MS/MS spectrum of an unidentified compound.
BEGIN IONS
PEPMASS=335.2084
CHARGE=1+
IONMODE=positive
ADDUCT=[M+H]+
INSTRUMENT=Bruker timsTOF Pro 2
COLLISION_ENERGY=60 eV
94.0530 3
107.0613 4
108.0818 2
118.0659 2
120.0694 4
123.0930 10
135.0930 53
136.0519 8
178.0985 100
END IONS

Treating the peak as [M+H]+ leaves a neutral of 335.2084 - 1.0073 = 334.2011 Da.
formula_candidates=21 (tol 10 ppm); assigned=C17H26N4O3; error=+1.9 ppm; rdbe=7
Going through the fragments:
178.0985 C9H12N3O+, loss of C8H15NO2
136.0519 C6H6N3O+, loss of C11H21NO2
135.0930 C8H11N2+, loss of C9H16N2O3
123.0930 C7H11N2+, loss of C10H16N2O3
120.0694 C7H8N2+, loss of C10H19N2O3
Structure: C1CN(C(=O)NCc2cnc3n2CCCC3)CC2(CCOCC2)O1 (C17H26N4O3).
